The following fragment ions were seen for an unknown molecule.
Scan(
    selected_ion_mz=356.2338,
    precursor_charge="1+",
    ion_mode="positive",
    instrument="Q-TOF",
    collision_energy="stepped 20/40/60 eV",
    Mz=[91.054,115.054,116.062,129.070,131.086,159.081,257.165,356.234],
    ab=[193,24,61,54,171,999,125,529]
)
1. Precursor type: [M+H]+
2. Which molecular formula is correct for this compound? C21H29N3O2
3. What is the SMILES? O=C(CN1CCN(C(=O)c2ccc3c(c2)CCCC3)CC1)N1CCCC1
4. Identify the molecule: 1-(pyrrolidin-1-yl)-2-[4-(5,6,7,8-tetrahydronaphthalene-2-carbonyl)piperazin-1-yl]ethan-1-one
